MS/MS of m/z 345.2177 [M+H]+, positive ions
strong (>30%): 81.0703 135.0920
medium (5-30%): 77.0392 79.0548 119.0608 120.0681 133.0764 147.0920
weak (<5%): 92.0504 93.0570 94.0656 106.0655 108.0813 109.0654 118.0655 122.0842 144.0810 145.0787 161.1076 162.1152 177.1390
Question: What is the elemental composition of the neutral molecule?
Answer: C20H28N2O3
Question: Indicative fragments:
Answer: 77.0392 = phenyl
Question: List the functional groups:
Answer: ester, amide, methoxy, aniline nitrogen, benzene ring
Question: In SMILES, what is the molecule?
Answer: C(=O)(C1CCC(C(=O)OC)CC1)N1c2ccccc2N(C)CCC1C
Question: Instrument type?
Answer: Bruker timsTOF Pro 2
Question: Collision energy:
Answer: 60 eV
Question: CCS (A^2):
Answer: 180.6
